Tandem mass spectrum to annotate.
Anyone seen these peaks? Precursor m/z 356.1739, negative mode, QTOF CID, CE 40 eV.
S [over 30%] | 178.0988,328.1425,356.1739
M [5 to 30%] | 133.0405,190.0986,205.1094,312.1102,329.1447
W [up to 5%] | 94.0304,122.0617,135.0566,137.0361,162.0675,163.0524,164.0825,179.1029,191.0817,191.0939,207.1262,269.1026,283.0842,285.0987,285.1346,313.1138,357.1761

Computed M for [M-H]-: 356.1739 + 1.0073 = 357.1812
Formula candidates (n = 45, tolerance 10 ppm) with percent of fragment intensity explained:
C16H28N3O4P -1.6 ppm, 95%
C18H23N5O3 +3.0 ppm, 96%
C13H24ClN9O +5.4 ppm, 95%
C12H24N9O2P +5.9 ppm, 96%
Result: C18H23N5O3 (+3.0 ppm, RDBE 10). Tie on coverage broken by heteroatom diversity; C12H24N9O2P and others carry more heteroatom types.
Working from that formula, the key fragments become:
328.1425 C16H18N5O3-, loss of ethylene (C2H4)
312.1102 C15H14N5O3-, loss of C3H8
283.0842 C14H11N4O3-, loss of C4H11N
205.1094 C10H13N4O-, loss of C8H9NO2
190.0986 C10H12N3O-, loss of C8H10N2O2
178.0988 C9H12N3O-, loss of C9H10N2O2
164.0825 C8H10N3O-, loss of C10H12N2O2
133.0405 C7H5N2O-, loss of C11H17N3O2
Pieces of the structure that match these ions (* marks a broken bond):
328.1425 *Oc1cc(C(=O)N2CCC(c3cc(O)nc(N(C)C)n3)C2)ccn1
283.0842 *Oc1cc(C(=O)N2CCC(c3cc(O)nc(*)n3)C2)ccn1
205.1094 *N1CCC(c2cc(O)nc(N(C)C)n2)C1
190.0986 *CCC(C*)c1cc(O)nc(N(C)C)n1
The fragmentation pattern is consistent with Oc1cc(C2CCN(C(=O)c3ccnc(OCC)c3)C2)nc(N(C)C)n1, formula C18H23N5O3.
